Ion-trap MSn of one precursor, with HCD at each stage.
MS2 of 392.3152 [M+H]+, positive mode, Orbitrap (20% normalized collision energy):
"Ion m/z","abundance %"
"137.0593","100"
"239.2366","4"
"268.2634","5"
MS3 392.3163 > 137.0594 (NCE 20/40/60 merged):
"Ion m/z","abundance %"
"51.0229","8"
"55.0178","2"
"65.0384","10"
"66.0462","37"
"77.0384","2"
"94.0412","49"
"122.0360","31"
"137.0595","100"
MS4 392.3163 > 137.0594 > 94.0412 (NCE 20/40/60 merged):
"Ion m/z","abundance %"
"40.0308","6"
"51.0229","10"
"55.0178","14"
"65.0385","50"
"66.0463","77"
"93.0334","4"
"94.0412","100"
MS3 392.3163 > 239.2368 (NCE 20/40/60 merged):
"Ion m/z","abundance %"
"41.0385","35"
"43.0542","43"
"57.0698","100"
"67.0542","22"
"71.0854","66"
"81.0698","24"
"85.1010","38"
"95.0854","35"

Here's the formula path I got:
C24H42NO3+ -(C16H33NO)-> C8H9O2+ -(C2H3O)-> C6H6O+
C24H42NO3+ -(C8H11NO2)-> C16H31O+
1. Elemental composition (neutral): C24H41NO3
2. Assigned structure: CCCCCCCCCCCCCCCC(=O)NCc1ccc(O)c(OC)c1
3. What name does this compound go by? Palvanil
